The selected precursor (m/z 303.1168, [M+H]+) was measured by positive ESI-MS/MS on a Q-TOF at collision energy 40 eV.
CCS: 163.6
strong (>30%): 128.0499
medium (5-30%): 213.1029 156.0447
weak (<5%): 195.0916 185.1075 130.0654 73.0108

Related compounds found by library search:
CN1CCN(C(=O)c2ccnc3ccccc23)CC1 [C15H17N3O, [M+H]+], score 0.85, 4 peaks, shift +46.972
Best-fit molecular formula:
C16H18N2O2S
Compound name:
4-(isoquinoline-1-carbonyl)-2,6-dimethyl-1lambda4-thiomorpholin-1-one
Inferred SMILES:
CC1CN(C(=O)c2nccc3ccccc23)CC(C)S1=O
